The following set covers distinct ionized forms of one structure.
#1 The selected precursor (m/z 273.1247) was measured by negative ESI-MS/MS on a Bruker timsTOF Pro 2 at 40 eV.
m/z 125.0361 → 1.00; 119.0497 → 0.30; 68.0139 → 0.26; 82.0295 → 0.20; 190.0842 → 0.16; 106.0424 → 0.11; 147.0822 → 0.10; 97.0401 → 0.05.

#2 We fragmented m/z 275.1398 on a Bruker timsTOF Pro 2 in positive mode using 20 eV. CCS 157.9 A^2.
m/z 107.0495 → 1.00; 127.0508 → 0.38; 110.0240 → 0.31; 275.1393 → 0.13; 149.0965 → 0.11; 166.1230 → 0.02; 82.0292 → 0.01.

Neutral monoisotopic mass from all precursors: 274.1320 from 273.1247 as [M-H]-; 274.1325 from 275.1398 as [M+H]+.
1. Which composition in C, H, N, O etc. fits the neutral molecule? C15H18N2O3
2. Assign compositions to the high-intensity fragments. from the [M-H]- precursor, 125.0361 C5H5N2O2-; 119.0497 C8H7O-; 106.0424 C7H6O-; 82.0295 C4H4NO-; 68.0139 C3H2NO-
3. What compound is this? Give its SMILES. CC(CCc1ccc(O)cc1)NC(=O)Cc1ccon1
4. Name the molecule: N-[4-(4-hydroxyphenyl)butan-2-yl]-2-(1,2-oxazol-3-yl)acetamide
